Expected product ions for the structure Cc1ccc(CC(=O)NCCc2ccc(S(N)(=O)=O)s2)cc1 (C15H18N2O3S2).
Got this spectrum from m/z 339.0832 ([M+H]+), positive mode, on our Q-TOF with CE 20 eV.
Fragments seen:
m/z 相対強度 帰属
93.058 2
99.027 3 C5H7S+
105.070 18 C8H9+
126.038 100 C6H8NS+
128.033 6
134.097 10 C9H12N+
150.092 4 C9H12NO+
162.092 4 C10H12NO+
172.973 3 C6H5O2S2+
189.999 3 C6H8NO2S2+
207.026 7
258.095 9 C15H16NOS+
260.111 5 C15H18NOS+
274.090 16
293.030 2 C14H13O3S2+
322.057 9 C15H16NO3S2+
339.083 10 C15H19N2O3S2+
